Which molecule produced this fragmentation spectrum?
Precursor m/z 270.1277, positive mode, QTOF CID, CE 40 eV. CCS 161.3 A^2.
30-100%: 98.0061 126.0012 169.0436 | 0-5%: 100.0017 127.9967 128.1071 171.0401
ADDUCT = [M+H]+
FORMULA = C12H19N3O2S
SMILES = C1(C)COCCN1CCNC(=O)c1cnc(C)s1
